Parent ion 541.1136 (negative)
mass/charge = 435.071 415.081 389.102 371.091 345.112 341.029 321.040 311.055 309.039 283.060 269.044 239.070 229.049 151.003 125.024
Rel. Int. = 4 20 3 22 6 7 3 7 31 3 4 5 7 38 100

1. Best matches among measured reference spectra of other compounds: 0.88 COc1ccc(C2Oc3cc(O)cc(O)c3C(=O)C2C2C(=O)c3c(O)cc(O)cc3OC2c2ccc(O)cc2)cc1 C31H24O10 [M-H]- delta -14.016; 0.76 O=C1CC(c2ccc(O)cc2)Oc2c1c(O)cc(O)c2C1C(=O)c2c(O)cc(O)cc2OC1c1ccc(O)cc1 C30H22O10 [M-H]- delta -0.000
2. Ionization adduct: [M-H]-
3. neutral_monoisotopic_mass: 542.1213
4. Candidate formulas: C22H26N2O12S (+0.4 ppm), C30H22O10 (-0.8 ppm), C21H24F2N6O5S2 (-1.6 ppm), C34H23ClN2OS (-2.0 ppm), C17H28FN6O7PS2 (+4.8 ppm); 350 CHNOPSFCl formulas within 5 ppm
5. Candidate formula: C30H22O10
6. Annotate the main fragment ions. 309.039 C17H9O6-, 151.003 C7H3O4-, 125.024 C6H5O3-
7. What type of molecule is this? Flavonoids / Biflavonoids and polyflavonoids
8. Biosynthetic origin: Shikimates and Phenylpropanoids / Flavonoids / Flavanones
9. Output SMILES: O=C1c2c(O)cc(O)cc2OC(c2ccc(O)cc2)C1C1C(=O)c2c(O)cc(O)cc2OC1c1ccc(O)cc1
10. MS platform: Orbitrap ID-X
11. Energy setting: 30% (normalized)
